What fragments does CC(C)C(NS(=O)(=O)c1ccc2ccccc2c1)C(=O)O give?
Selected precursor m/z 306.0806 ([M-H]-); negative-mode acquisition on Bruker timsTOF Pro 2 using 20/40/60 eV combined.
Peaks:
127.056: 0.48 | 142.067: 0.31 | 143.051: 0.11 | 191.017: 1.00 | 206.029: 0.54 | 306.081: 0.56
